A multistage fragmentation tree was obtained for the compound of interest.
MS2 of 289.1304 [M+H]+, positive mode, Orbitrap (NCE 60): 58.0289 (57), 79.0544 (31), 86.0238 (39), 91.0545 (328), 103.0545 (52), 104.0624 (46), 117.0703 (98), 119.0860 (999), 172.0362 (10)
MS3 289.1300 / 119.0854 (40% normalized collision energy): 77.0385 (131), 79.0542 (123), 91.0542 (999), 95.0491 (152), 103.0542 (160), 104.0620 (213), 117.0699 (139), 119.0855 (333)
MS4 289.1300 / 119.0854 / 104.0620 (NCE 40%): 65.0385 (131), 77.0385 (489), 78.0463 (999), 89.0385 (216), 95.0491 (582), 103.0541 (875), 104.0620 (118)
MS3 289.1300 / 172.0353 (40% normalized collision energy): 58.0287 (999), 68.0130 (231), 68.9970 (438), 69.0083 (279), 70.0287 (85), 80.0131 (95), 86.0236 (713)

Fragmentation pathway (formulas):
C14H17N4O3+, minus C5H6N4O3 gives C9H11+, minus CH3 gives C8H8+
Formula	C14H16N4O3
Smiles	Cc1cccc(C)c1CNC(=O)c1cn(CC(=O)O)nn1
